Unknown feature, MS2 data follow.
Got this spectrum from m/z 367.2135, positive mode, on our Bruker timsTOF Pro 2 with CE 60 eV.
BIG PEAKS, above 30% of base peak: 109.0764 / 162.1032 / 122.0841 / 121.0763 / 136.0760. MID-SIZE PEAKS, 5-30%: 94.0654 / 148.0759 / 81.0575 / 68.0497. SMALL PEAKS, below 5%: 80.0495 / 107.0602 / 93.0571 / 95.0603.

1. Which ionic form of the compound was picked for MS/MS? [M+H]+
2. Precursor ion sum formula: C21H27N4O2+
3. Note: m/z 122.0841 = C7H10N2+
4. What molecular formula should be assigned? C21H26N4O2
5. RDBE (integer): 11
6. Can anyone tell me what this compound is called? 3-{4-[3-(6-methoxy-1,2,3,4-tetrahydroquinolin-1-yl)-3-oxopropyl]-3,5-dimethyl-1H-pyrazol-1-yl}propanenitrile
7. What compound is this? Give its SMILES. C(#N)CCn1nc(C)c(CCC(=O)N2CCCc3cc(OC)ccc32)c1C
